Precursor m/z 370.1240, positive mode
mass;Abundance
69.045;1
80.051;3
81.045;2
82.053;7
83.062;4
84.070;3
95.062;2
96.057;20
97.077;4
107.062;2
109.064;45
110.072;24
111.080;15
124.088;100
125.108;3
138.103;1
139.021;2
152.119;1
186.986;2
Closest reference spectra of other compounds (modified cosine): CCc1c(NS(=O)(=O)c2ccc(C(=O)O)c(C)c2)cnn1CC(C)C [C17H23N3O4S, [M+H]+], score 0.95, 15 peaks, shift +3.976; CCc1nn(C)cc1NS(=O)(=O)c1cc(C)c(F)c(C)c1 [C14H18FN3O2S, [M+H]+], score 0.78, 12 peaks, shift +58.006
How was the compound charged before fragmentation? [M+H]+
Molecular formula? C16H20FN3O4S
Formula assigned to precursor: C16H21FN3O4S+
Annotated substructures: carboxylic acid; sulfonamide; benzene ring; pyrazole; aryl fluoride
Deduced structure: CCc1c(NS(=O)(=O)c2ccc(C(=O)O)cc2F)cnn1CC(C)C
Instrument: Bruker timsTOF Pro 2
CE: 60 eV
CCS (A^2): 187.2
